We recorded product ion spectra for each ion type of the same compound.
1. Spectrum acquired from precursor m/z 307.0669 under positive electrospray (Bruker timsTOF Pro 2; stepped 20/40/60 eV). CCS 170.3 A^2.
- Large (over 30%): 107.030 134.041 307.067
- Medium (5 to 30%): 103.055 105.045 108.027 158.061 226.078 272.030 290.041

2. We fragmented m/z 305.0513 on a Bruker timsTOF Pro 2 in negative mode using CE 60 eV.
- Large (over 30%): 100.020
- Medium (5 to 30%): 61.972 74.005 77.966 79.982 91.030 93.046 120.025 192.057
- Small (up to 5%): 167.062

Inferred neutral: 306.0596 from 307.0669 as [M+H]+; 306.0586 from 305.0513 as [M-H]-
1. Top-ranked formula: C13H11FN4O2S
2. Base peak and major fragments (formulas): from the [M+H]+ precursor, 290.041 C13H9FN3O2S+; 272.030 C13H7FN3OS+; 226.078 C13H9FN3+; 134.041 C8H5FN+; 107.030 C7H4F+
3. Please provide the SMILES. N#Cc1ccc(CNc2ncccc2S(N)(=O)=O)c(F)c1
